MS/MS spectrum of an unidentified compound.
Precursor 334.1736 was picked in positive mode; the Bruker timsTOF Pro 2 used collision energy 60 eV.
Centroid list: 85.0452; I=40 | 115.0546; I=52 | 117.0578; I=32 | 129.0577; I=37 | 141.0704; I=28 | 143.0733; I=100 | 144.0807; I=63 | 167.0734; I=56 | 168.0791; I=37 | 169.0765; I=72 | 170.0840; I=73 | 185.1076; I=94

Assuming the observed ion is [M+H]+, M is 334.1736 - 1.0073 = 333.1663 Da.
formula_candidates=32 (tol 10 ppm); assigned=C18H21F2N3O; error=+3.2 ppm; rdbe=9
Annotated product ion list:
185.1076 C12H13N2+, loss of C6H9F2NO
170.0840 C11H10N2+, loss of C7H12F2NO
169.0765 C11H9N2+, loss of C7H13F2NO
167.0734 C12H9N+, loss of C6H13F2N2O
144.0807 C10H10N+, loss of C8H12F2N2O
143.0733 C10H9N+, loss of C8H13F2N2O
129.0577 C9H7N+, loss of C9H15F2N2O
117.0578 C8H7N+, loss of C10H15F2N2O
85.0452 C5H6F+, loss of C13H16FN3O
Answer: C18H21F2N3O, Cc1cc(C)n(-c2ccccc2CNC(=O)C2CCC(F)(F)C2)n1
